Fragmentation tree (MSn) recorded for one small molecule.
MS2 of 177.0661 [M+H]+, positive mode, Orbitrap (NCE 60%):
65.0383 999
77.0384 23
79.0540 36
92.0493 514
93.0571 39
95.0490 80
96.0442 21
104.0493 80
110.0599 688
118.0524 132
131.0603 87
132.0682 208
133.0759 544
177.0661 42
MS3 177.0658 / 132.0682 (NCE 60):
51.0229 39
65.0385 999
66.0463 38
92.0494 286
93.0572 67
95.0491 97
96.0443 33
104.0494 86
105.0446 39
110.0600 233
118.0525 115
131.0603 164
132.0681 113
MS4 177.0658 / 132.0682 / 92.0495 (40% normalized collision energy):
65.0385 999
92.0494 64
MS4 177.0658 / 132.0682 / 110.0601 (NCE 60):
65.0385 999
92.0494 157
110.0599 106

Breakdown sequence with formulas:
C9H9N2O2+, minus CHO2 gives C8H8N2+, minus C2H2N gives C6H6N+
{"formula": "C9H8N2O2", "smiles": "OC(=O)c1cnc2ccc(C)cn12"}
